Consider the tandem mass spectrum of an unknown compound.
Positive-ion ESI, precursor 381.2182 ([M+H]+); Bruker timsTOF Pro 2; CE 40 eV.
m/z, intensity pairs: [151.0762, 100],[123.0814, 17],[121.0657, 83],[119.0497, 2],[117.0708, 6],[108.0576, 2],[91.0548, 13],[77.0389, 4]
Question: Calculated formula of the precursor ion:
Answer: C23H29N2O3+
Question: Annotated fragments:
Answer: 151.0762 C9H11O2+, 123.0814 C8H11O+, 121.0657 C8H9O+
Question: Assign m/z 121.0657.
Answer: C8H9O+
Question: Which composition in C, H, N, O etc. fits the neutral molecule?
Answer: C23H28N2O3
Question: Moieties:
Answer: amide, methoxy, tertiary amine, benzene ring, piperazine
Question: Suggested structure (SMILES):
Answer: O=C(N1CCN(Cc2cc(OC)ccc2OC)CC1)C1(c2ccccc2)CC1
